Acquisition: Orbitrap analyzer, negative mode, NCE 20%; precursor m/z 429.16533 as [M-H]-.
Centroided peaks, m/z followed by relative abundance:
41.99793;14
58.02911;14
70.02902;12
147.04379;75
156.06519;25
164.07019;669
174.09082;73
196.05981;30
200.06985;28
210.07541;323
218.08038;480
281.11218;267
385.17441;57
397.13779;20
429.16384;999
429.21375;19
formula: C22H26N2O7
smiles: COc1cc(C(=O)NCCC(=O)NC(Cc2ccccc2)C(=O)O)cc(OC)c1OC
